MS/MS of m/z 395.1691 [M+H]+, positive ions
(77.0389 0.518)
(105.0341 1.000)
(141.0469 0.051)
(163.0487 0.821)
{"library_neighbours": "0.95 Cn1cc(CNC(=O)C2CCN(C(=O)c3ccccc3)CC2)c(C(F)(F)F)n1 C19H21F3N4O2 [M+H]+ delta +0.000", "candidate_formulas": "C13H29ClF2N4O3S (+0.3 ppm), C19H21F3N4O2 (+0.4 ppm), C20H26O8 (-2.4 ppm), C9H22F4N10OS (-4.2 ppm); 121 CHNOPSFCl formulas within 10 ppm", "formula": "C19H21F3N4O2", "precursor_ion": "C19H22F3N4O2+", "rdbe": "10", "name": "1-benzoyl-N-{[1-methyl-3-(trifluoromethyl)-1H-pyrazol-4-yl]methyl}piperidine-3-carboxamide", "smiles": "Cn1cc(CNC(=O)C2CCCN(C(=O)c3ccccc3)C2)c(C(F)(F)F)n1", "instrument": "Bruker timsTOF Pro 2", "collision_energy": "60 eV", "ccs": "188.6"}
